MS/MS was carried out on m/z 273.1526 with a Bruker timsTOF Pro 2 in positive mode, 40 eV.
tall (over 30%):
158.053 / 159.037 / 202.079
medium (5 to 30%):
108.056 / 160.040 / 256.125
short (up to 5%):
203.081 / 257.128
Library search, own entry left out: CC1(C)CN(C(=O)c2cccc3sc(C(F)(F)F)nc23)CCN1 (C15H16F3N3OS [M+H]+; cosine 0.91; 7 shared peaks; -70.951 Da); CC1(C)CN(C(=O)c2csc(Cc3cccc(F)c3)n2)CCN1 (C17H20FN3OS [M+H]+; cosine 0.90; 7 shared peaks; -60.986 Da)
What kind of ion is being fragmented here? [M+H]+
Empirical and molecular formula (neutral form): C12H18F2N4O
Deduce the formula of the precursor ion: C12H19F2N4O+
Top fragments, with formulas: 202.079 C8H10F2N3O+, 159.037 C6H5F2N2O+, 158.053 C6H6F2N3+
Tentative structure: Cn1nc(C(=O)N2CCNCC2(C)C)cc1C(F)F
